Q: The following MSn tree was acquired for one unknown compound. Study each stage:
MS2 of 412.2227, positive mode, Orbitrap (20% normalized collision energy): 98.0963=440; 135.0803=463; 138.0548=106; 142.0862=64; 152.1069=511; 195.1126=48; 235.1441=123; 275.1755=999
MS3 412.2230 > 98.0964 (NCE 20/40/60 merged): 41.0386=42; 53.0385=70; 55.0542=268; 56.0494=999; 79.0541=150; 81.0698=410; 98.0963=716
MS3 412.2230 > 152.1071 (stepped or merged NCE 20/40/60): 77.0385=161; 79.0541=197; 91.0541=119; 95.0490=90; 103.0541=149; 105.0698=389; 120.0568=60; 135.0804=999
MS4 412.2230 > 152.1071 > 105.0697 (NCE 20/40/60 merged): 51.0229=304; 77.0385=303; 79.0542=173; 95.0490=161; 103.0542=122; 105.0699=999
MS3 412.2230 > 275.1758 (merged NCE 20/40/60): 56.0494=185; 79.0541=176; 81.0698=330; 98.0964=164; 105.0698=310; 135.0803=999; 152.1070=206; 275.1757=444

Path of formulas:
C23H30N3O4+ -(C17H18N2O4)-> C6H12N+
C23H30N3O4+ -(C14H16N2O3)-> C9H14NO+ -(CH5NO)-> C8H9+
C23H30N3O4+ -(C7H7NO2)-> C16H23N2O2+
Which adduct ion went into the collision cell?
[M+H]+
Candidate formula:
C23H29N3O4
Predicted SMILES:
C1C(NC(=O)NCCc2ccc(OC)cc2)CCCC1OC(=O)Nc1ccccc1
